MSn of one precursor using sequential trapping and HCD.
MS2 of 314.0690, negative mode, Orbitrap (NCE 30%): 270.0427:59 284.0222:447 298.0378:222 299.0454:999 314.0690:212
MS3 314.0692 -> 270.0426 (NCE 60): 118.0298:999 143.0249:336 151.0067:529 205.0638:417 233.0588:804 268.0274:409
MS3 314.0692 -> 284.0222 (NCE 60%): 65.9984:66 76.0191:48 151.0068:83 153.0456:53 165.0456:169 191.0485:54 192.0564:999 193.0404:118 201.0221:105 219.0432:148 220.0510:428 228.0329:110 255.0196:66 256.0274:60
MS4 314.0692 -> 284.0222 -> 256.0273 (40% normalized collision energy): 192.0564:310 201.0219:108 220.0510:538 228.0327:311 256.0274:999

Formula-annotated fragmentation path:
C16H13ClN3O2- -(C2H4O)-> C14H9ClN3O-
C16H13ClN3O2- -(C2H6)-> C14H7ClN3O2- -(CO)-> C13H7ClN3O-
Adduct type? [M-H]-. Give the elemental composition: C16H14ClN3O2. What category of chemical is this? Diazanaphthalenes / Benzodiazines. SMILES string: c1cc(Cl)cc(Nc2ncnc3cc(OC)c(OC)cc23)c1. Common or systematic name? Tyrphostin.
